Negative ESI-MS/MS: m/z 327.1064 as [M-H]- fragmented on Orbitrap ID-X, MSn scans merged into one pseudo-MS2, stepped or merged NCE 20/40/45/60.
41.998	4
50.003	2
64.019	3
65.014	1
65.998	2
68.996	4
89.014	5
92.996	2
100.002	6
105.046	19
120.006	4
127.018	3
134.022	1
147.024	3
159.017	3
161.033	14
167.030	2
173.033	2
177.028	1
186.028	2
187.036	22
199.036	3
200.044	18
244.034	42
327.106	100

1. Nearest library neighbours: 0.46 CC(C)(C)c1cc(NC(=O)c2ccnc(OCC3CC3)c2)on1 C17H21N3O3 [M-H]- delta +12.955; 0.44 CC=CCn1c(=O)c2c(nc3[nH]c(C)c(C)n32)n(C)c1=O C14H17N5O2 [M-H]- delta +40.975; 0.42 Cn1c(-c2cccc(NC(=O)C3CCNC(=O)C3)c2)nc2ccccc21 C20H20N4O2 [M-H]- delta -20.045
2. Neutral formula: C14H15F3N4O2
3. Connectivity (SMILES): Cc1nc(C(=O)Nc2cc(C(C)(C)C)no2)cc(C(F)(F)F)n1
